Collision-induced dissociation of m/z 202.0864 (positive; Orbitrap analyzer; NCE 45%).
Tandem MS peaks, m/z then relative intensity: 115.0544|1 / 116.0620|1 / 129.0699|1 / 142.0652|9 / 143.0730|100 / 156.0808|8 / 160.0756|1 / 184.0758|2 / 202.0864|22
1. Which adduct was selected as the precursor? [M+H]+
2. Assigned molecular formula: C12H11NO2
3. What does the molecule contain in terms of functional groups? carboxylic acid, benzene ring, pyridine
4. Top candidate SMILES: O=C(O)CCc1cncc2ccccc12
